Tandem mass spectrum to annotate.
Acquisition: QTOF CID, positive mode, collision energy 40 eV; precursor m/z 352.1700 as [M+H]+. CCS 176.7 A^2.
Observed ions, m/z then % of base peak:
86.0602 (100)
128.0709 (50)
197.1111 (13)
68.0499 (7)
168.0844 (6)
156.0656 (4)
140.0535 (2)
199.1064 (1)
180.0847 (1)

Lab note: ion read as [M+H]+, so M = 352.1700 - 1.0073 = 351.1627 Da.
Of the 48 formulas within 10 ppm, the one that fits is C17H25N3O3S (+3.0 ppm, RDBE 7).
Main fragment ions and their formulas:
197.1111 C10H17N2S+, loss of C7H9NO3
168.0844 C9H14NS+, loss of C8H12N2O3
128.0709 C6H10NO2+, loss of C11H16N2OS
86.0602 C4H8NO+, loss of C13H18N2O2S
68.0499 C4H6N+, loss of C13H20N2O3S
Rough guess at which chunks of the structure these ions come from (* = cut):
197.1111 *N1CCCC(c2nc(CC)cs2)C1
128.0709 *C1CC(O)CN1C(C)=O
86.0602 *C1CC(O)CN1*
Identification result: 1-[(2R,4S)-2-[3-(4-ethyl-1,3-thiazol-2-yl)piperidine-1-carbonyl]-4-hydroxypyrrolidin-1-yl]ethan-1-one (C17H25N3O3S) with SMILES CCc1csc(C2CCCN(C(=O)C3CC(O)CN3C(C)=O)C2)n1.
